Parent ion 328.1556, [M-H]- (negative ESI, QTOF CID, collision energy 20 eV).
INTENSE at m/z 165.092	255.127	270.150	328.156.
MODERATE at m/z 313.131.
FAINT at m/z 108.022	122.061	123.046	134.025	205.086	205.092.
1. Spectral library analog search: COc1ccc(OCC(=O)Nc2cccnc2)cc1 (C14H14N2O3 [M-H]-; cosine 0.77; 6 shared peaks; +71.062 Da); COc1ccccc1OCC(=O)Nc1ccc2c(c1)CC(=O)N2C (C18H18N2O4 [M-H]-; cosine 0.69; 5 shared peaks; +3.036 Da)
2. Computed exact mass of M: 329.1627
3. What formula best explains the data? C19H23NO4
4. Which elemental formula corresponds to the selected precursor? C19H22NO4-
5. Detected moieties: amide, methoxy, benzene ring
6. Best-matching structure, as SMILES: COc1ccc(NC(=O)COc2cccc(OCC(C)C)c2)cc1
